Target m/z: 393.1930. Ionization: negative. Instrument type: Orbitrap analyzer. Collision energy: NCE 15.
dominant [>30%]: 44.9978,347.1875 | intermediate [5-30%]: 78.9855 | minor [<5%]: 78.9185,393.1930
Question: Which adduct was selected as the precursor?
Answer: [M+HCOO]-
Question: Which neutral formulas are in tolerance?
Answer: C21H24N4O (-0.6 ppm), C13H28N6O3S (+1.3 ppm), C18H33FOS2 (-2.6 ppm), C9H27F2N8O2P (-4.2 ppm); 17 CHNOPSFCl formulas within 5 ppm
Question: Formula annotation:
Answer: C21H24N4O
Question: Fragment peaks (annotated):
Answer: 347.1875 C21H23N4O-
Question: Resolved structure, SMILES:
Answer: Cc1nc2c([nH]1)CC(C(=O)N1CCC(C#N)(c3ccccc3)CC1)CC2
